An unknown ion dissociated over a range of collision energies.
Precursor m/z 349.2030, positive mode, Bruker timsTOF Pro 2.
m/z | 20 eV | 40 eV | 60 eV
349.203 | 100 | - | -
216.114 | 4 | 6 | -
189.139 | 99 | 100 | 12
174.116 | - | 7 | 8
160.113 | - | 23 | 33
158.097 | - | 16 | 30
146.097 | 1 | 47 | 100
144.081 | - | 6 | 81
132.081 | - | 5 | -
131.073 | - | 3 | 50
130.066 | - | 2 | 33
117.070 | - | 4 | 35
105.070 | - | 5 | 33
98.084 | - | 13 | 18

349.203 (C21H25N4O+) dominates at low energy and 146.097 (C10H12N+) at high energy.
What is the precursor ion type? [M+H]+
Which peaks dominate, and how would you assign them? 189.139 C12H17N2+, 160.113 C11H14N+, 158.097 C11H12N+, 146.097 C10H12N+, 144.081 C10H10N+, 131.073 C9H9N+, 130.066 C9H8N+, 117.070 C9H9+
Based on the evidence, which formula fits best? C21H24N4O
What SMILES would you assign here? CN1CCN(Cc2nc3ccccc3c(=O)n2C)C(c2ccccc2)C1
